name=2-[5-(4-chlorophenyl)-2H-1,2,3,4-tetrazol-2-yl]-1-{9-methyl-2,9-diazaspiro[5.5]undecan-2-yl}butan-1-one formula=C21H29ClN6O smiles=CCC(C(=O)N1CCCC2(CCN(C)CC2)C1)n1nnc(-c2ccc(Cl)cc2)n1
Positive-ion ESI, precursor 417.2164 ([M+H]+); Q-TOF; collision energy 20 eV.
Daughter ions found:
[237.198] 10 (C14H25N2O+); [361.205] 8; [389.211] 100; [417.217] 72 (C21H30ClN6O+)
Collision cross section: 209.2
